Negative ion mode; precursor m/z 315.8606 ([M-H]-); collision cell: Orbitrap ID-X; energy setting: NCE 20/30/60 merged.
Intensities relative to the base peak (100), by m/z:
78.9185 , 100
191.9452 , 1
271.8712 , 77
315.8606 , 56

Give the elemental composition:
C9H5Br2NO2
Note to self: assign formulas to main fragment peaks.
271.8712 C8H4Br2N-, 78.9185 Br-
What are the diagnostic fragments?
78.9185 = bromide
SMILES:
O=C(O)c1c[nH]c2cc(Br)c(Br)cc12
